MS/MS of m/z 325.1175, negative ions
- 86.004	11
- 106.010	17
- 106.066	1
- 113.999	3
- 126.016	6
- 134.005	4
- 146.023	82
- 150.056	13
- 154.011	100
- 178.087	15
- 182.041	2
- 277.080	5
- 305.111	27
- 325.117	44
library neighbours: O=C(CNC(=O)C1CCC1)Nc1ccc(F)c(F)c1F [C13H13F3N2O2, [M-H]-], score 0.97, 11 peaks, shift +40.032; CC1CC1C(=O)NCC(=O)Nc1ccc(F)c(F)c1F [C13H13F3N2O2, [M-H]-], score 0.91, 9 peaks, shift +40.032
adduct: [M-H]-
neutral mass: 326.1242
formula: C16H17F3N2O2
groups: amide; benzene ring; aryl fluoride
smiles: C=CCC1(C(=O)NCC(=O)Nc2ccc(F)c(F)c2F)CCC1
instrument: Bruker timsTOF Pro 2
collision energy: stepped 20/40/60 eV
ccs: 174.5
